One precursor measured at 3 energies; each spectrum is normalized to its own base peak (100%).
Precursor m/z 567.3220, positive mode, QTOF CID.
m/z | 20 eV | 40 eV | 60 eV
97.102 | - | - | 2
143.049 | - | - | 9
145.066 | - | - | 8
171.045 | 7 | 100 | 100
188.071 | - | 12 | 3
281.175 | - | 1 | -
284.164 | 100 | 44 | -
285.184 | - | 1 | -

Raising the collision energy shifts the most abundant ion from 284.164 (C18H22NO2+) to 171.045 (C11H7O2+).
ADDUCT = [2M+H]+
FRAGMENTS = 284.164 C18H22NO2+, 188.071 C11H10NO2+, 171.045 C11H7O2+
FORMULA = C18H21NO2
NAME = N-(2-cyclopropyl-2-methylpropyl)-6-hydroxynaphthalene-1-carboxamide
SMILES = CC(C)(CNC(=O)c1cccc2cc(O)ccc12)C1CC1
